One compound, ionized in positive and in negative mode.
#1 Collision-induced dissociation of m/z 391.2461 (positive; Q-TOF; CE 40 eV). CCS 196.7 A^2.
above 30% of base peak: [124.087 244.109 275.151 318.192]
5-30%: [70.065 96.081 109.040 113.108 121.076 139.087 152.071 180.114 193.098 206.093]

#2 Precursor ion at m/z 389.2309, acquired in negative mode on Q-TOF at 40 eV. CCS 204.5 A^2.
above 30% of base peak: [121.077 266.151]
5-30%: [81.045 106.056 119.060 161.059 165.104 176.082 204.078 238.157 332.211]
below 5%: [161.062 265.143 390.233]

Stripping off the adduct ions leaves 390.2388 from 391.2461 as [M+H]+, 390.2382 from 389.2309 as [M-H]-.
{"formula": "C19H30N6O3", "fragments": "from the [M+H]+ precursor, 318.192 C16H24N5O2+; 275.151 C14H19N4O2+; 244.109 C13H14N3O2+; 139.087 C7H11N2O+; 124.087 C6H10N3+", "smiles": "CN(C)C(=O)CN1CCC(NC(=O)C2CC(=O)N(C)C2c2ccnn2C)CC1"}
